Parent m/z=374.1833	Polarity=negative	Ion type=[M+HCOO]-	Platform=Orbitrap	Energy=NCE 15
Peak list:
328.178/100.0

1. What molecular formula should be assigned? C17H23N5O2
2. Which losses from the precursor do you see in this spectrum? CH2O2 (formic acid from the adduct) to 328.178
3. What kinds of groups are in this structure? amide, alcohol, pyrazole
4. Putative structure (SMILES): n1(CC2CC(O)C(NC(=O)c3[nH]ncc3C3CCC3)C2)cccn1
